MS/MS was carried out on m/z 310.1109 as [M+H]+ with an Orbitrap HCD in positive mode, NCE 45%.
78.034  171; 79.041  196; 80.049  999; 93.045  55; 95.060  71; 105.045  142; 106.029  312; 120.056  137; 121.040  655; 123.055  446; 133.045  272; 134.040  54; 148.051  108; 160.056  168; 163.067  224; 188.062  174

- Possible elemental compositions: C10H20ClN5O2S (+3.2 ppm), C16H12FN5O (+3.3 ppm), C7H19Cl2F2N7 (-3.5 ppm), C16H15N5S (-3.9 ppm); 22 CHNOPSFCl formulas within 5 ppm
- What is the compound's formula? C16H12FN5O
- Functional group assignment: amide, benzene ring, pyridine, pyrazole, aryl fluoride
- SMILES: O=C(NN=Cc1cn[nH]c1-c1ccc(F)cc1)c1ccncc1
